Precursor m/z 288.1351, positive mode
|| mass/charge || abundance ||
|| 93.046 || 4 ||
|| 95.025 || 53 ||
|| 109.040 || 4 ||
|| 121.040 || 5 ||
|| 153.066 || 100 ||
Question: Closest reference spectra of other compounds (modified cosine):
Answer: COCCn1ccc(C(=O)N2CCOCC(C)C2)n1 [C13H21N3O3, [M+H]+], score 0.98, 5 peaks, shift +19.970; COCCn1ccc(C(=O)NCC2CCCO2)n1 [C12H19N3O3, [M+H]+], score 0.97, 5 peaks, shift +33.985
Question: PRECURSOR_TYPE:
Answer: [M+H]+
Question: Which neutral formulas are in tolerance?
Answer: C8H17N9OS (+0.5 ppm), C15H17N3O3 (+2.9 ppm), C10H23FNO5P (-6.8 ppm), C12H21N3O3S (-8.8 ppm), C15H20ClF2N (+9.0 ppm); 28 CHNOPSFCl formulas within 10 ppm
Question: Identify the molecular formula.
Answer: C15H17N3O3
Question: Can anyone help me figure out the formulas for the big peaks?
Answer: 153.066 C7H9N2O2+, 121.040 C6H5N2O+, 95.025 C4H3N2O+
Question: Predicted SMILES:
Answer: COCCn1ccc(C(=O)N2CCOc3ccccc32)n1
Question: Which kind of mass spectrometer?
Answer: Bruker timsTOF Pro 2
Question: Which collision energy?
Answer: 40 eV
Question: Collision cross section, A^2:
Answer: 165.2
